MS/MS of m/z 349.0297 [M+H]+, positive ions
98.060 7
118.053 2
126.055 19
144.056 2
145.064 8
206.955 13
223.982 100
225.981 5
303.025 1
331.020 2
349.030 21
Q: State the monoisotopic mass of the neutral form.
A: 348.0222
Q: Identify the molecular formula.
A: C14H13BrN4O2
Q: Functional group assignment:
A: amide; lactam; pyridine; aryl bromide
Q: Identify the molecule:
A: N-(6-bromo-1,8-naphthyridin-2-yl)-2-oxopiperidine-4-carboxamide
Q: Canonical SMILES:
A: O=C1CC(C(=O)Nc2ccc3cc(Br)cnc3n2)CCN1
Q: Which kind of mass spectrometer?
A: Bruker timsTOF Pro 2
Q: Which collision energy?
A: stepped 20/40/60 eV
Q: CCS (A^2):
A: 170.0
